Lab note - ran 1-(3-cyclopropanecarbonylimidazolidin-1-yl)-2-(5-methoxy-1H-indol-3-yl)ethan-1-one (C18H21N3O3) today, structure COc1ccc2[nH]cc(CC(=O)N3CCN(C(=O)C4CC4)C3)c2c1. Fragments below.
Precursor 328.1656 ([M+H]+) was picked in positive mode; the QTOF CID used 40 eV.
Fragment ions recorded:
117.0572 (42, C8H7N+), 126.1036 (45), 137.0725 (62, C7H9N2O+), 160.0780 (52, C10H10NO+), 174.0939 (100), 200.1072 (45), 227.1055 (55), 240.1138 (37, C14H14N3O+)
